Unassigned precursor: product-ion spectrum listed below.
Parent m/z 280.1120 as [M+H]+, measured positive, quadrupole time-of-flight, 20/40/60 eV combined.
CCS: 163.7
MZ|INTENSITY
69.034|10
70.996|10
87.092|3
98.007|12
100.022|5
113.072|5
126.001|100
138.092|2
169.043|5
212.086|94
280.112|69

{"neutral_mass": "279.1041", "formula": "C13H17N3O2S", "smiles": "Cc1ncsc1C(=O)N1CCN(C(=O)C2CC2)CC1"}
